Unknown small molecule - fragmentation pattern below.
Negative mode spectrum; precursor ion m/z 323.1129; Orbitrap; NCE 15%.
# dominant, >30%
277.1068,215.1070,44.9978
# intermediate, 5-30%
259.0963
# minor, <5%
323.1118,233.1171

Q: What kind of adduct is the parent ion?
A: [M+HCOO]-
Q: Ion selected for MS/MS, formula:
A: C16H19O7-
Q: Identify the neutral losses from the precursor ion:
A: CH2O2 (formic acid from the adduct) to 277.1068
Q: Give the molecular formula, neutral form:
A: C15H18O5
Q: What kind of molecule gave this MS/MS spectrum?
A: Gamma butyrolactones
Q: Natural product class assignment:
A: Terpenoids > Sesquiterpenoids > Guaiane sesquiterpenoids
Q: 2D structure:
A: CC1=C2C(=O)C=C(CO)C2C2OC(=O)C(C)C2C(O)C1
Q: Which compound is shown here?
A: 11beta,13-Dihydrolactucin
Q: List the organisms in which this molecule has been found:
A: Cichorium intybus, Cichorium endivia, Lactuca sativa, Cichorium pumilum and 10 more
